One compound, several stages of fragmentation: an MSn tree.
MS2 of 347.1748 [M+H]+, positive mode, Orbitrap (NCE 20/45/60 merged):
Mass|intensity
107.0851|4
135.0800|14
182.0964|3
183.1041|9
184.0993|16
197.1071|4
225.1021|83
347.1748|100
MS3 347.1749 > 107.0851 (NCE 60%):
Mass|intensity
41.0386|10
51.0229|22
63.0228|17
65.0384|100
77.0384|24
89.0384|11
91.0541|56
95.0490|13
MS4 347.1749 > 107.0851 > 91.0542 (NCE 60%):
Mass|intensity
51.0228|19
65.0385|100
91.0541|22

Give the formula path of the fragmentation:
C22H23N2O2+ -(C14H12N2O2)-> C8H11+ -(CH4)-> C7H7+
FORMULA: C22H22N2O2
SMILES: Cc1ccc(OCC(=O)Nc2ccc(Cc3ccncc3)cc2)cc1C
